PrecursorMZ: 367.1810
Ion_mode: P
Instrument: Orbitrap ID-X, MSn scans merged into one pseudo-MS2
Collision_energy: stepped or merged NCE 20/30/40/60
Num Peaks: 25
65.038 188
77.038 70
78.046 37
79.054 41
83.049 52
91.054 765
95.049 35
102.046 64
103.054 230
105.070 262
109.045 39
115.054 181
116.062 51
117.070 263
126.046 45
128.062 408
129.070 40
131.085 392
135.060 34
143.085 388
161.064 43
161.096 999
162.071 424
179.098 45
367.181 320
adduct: [M+H]+
formula: C22H23FN2O2
fragments: 162.071 C10H9FN+, 161.096 C11H13O+, 131.085 C10H11+, 128.062 C10H8+, 91.054 C7H7+
diagnostic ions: 77.038 = phenyl
rdbe: 12
groups: amide; benzene ring; indole; aryl fluoride
smiles: O=C(NCCc1c[nH]c2ccc(F)cc12)C1(c2ccccc2)CCOCC1
